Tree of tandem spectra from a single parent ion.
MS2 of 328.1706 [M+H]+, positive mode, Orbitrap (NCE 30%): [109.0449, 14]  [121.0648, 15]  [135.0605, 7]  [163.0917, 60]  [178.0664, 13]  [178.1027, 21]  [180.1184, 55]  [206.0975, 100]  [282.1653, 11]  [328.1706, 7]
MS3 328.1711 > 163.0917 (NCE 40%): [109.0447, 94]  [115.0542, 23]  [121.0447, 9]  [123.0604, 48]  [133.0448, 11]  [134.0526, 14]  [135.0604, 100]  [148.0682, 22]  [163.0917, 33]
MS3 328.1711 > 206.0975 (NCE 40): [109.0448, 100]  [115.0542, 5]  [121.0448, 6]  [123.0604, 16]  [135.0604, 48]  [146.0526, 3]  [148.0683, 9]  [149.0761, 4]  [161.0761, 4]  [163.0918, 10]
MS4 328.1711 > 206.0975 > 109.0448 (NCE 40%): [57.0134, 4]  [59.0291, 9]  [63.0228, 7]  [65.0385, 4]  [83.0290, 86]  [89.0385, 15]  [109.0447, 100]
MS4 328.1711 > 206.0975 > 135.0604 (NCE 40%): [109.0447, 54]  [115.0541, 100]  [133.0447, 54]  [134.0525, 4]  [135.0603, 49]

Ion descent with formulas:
C20H23FNO2+ -(C9H11NO2)-> C11H12F+
C20H23FNO2+ -(C8H10O)-> C12H13FNO+ -(C5H7NO)-> C7H6F+
C20H23FNO2+ -(C8H10O)-> C12H13FNO+ -(C3H5NO)-> C9H8F+
{"formula": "C20H22FNO2", "name": "(2S)-1-[4-(4-fluorophenyl)piperidin-1-yl]-2-hydroxy-3-phenylpropan-1-one", "smiles": "O=C(C(O)Cc1ccccc1)N1CCC(c2ccc(F)cc2)CC1"}
